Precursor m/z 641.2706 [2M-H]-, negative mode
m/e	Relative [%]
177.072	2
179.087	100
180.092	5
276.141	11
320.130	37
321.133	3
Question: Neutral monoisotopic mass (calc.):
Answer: 321.1376
Question: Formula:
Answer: C17H20FNO4
Question: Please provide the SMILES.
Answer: O=C(O)C1CCN(C(=O)C2(c3cccc(F)c3)CCOCC2)C1
Question: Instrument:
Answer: Bruker timsTOF Pro 2
Question: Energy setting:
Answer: 60 eV
Question: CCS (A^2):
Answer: 243.5
